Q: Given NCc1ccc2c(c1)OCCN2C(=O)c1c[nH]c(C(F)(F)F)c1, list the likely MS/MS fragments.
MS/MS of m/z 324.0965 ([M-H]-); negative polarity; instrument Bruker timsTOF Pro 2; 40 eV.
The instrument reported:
116.0502,3[C8H6N-]  133.0145,57[C5H2F3N-]  147.0571,3  161.0079,14  162.0172,4[C6H3F3NO-]  163.0875,100[C9H11N2O-]
CCS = 173.9
